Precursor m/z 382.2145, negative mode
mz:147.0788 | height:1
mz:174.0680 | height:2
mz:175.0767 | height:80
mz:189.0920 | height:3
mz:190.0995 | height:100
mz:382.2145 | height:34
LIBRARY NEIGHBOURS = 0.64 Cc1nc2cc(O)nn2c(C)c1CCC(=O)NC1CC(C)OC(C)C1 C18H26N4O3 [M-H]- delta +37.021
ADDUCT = [M-H]-
CANDIDATE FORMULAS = C22H29N3O3 (+2.3 ppm), C16H30N7O2P (+5.0 ppm), C22H32ClF2N (+6.9 ppm), C17H27F2N7O (-7.1 ppm), C10H26F5N9O (+9.7 ppm); 48 CHNOPSFCl formulas within 10 ppm
FORMULA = C22H29N3O3
PRECURSOR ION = C22H28N3O3-
FRAGMENTS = 190.0995 C10H12N3O-; 189.0920 C12H13O2-; 175.0767 C11H11O2-
SMILES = CCn1nc(NC(=O)C2(c3ccc(OC)c(OC)c3)CCCC2)cc1C1CC1
NAME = N-(5-cyclopropyl-1-ethyl-1H-pyrazol-3-yl)-1-(3,4-dimethoxyphenyl)cyclopentane-1-carboxamide
INSTRUMENT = Bruker timsTOF Pro 2
COLLISION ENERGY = 40 eV
CCS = 202.2
